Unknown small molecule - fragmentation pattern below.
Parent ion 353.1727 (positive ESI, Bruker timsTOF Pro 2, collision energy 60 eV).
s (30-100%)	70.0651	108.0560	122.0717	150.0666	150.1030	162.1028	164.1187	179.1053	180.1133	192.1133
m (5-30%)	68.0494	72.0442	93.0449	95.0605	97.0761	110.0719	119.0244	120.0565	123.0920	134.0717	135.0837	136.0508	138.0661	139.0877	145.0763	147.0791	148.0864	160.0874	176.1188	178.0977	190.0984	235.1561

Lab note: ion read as [M+H]+, so M = 353.1727 - 1.0073 = 352.1654 Da.
58 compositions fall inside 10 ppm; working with C18H20N6O2 (+1.8 ppm; RDBE 12).
Annotated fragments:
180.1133 C9H14N3O+, loss of C9H7N3O
164.1187 C9H14N3+, loss of C9H7N3O2
162.1028 C9H12N3+, loss of C9H9N3O2
150.1030 C8H12N3+, loss of C10H9N3O2
150.0666 C7H8N3O+, loss of C11H13N3O
122.0717 C6H8N3+, loss of C12H13N3O2
70.0651 C4H8N+, loss of C14H13N5O2; pyrrolinium (proline/pyrrolidine immonium)
Suggested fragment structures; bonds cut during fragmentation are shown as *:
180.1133 *OC(*)c1ccnc(N2CCCC2)n1
164.1187 *C(*)c1ccnc(N2CCCC2)n1
162.1028 *C(*)c1ccnc(N2CCCC2)n1
150.1030 *c1ccnc(N2CCCC2)n1
These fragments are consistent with 5-{2-[2-(pyrrolidin-1-yl)pyrimidin-4-yl]morpholine-4-carbonyl}-1H-pyrrole-3-carbonitrile, C18H20N6O2 (N#Cc1c[nH]c(C(=O)N2CCOC(c3ccnc(N4CCCC4)n3)C2)c1).
